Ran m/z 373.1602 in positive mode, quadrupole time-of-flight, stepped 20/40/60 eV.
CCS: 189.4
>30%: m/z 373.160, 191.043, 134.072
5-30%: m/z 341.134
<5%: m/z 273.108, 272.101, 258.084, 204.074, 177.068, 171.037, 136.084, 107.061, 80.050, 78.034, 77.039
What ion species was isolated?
[M+H]+
Proposed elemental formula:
C15H19F3N6O2
Major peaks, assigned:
341.134 C14H16F3N6O+; 191.043 C7H6F3N2O+
Write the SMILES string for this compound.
COCc1nc2n(n1)CC(NC(=O)c1cn(CC(F)(F)F)nc1C)CC2
